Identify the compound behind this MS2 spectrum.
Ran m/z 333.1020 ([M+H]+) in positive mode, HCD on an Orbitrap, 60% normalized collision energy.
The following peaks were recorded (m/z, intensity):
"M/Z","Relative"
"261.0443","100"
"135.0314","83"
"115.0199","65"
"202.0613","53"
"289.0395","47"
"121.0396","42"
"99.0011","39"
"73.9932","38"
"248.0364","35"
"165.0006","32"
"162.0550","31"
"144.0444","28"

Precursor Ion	C15H17N4O3S+
Fragments	289.0395 C12H9N4O3S+, 261.0443 C11H9N4O2S+
Formula	C15H16N4O3S
Rdbe	10
Smiles	CCOc1cccc(-c2nn3c(=O)c(C)nnc3s2)c1OCC
